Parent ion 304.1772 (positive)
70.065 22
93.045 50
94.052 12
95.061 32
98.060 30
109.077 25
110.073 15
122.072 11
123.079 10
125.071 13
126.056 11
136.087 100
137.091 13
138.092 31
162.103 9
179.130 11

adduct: [M+H]+
candidate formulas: C15H21N5O2 (+1.3 ppm), C10H24F3N5S (-1.7 ppm), C12H22FN5O3 (-2.5 ppm), C9H23F2N5O4 (-6.2 ppm), C13H20F3N5 (+9.4 ppm); 14 CHNOPSFCl formulas within 10 ppm
formula: C15H21N5O2
diagnostic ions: 70.065 = pyrrolinium (proline/pyrrolidine immonium)
smiles: C1CC(C(=O)N2CCN(c3ccnc(C)n3)CC2)C(=O)N1C
instrument: Bruker timsTOF Pro 2
collision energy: 60 eV
ccs: 169.8
